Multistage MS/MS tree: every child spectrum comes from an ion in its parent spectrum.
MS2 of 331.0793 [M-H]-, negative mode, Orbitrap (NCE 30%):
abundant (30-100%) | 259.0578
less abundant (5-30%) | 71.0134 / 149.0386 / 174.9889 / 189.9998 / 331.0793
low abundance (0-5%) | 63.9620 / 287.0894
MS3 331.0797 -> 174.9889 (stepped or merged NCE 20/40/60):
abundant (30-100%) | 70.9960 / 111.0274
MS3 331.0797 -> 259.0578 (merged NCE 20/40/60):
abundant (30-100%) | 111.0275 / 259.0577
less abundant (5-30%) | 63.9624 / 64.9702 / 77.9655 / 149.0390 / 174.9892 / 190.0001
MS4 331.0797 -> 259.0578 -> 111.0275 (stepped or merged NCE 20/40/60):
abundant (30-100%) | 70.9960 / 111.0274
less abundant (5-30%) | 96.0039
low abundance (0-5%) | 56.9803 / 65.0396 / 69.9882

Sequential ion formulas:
C13H19N2O4S2- -(C7H12N2O2)-> C6H7O2S2-
C13H19N2O4S2- -(C3H4O2)-> C10H15N2O2S2- -(C4H8N2O2S)-> C6H7S-
Formula: C13H20N2O4S2
Smiles: Cc1cc(C)c(S(=O)(=O)N2CCN(CCC(=O)O)CC2)s1
